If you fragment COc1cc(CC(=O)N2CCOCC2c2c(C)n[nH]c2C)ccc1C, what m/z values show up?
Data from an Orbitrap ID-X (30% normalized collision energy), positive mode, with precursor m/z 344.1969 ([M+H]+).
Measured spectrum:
mz <- c(44.0494, 86.0599, 97.0758, 135.0803, 139.0865, 168.0767, 182.1288, 206.1176, 248.1283, 344.1961)
intensity <- c(2, 94, 4, 30, 11, 3, 6, 100, 4, 5)
